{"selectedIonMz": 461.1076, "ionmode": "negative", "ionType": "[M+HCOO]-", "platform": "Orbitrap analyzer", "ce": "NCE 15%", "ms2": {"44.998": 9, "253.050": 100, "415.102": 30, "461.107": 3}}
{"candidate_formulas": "C16H19F6N2O2P (+1.4 ppm), C13H12F4N10O2 (+3.2 ppm), C21H20O9 (-3.2 ppm); 117 CHNOPSFCl formulas within 5 ppm", "formula": "C21H20O9", "class": "Isoflavonoid O-glycosides", "np_class": "Shikimates and Phenylpropanoids; Isoflavonoids; Isoflavones", "groups": "phenol, alcohol, glycoside, benzene ring", "smiles": "O=c1c(-c2ccc(O)cc2)coc2cc(OC3OC(CO)C(O)C(O)C3O)ccc12", "name": "Daidzin", "main_family": "Fabaceae"}
